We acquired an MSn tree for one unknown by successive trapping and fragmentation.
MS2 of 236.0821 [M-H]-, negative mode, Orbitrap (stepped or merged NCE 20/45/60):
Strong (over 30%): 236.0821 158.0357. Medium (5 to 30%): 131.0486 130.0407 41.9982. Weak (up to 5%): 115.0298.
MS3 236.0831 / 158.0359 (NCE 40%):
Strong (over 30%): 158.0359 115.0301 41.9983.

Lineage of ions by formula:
C14H10N3O-, minus C6H6 gives C8H4N3O-
Q: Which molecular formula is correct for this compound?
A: C14H11N3O
Q: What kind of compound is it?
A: Organoheterocyclic compounds > Pyrrolopyridines
Q: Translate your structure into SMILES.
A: O=C(Nc1cc2cc[nH]c2cn1)c1ccccc1
Q: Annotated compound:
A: OAC1
